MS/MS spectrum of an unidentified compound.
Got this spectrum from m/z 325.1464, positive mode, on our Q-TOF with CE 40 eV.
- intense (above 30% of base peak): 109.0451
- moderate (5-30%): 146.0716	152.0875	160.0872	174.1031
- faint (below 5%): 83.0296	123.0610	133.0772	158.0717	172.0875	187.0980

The [M+H]+ assignment implies a neutral mass of 325.1464 - 1.0073 = 324.1391 Da.
46 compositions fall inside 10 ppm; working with C18H17FN4O (+1.5 ppm; RDBE 12).
Fragments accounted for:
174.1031 C10H12N3+, loss of C8H6FNO
160.0872 C9H10N3+, loss of C9H8FNO
152.0875 C9H11FN+, loss of C9H7N3O
146.0716 C8H8N3+, loss of C10H10FNO
109.0451 C7H6F+, loss of C11H12N4O; fluorobenzyl
Cleaved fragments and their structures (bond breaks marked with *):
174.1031 *CCN(C*)c1nccc(C)c1C#N
152.0875 *CCN(*)Cc1cccc(F)c1
109.0451 *Cc1cccc(F)c1
Identified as C1(=O)CN(c2nccc(C)c2C#N)CCN1Cc1cccc(F)c1 (molecular formula C18H17FN4O).
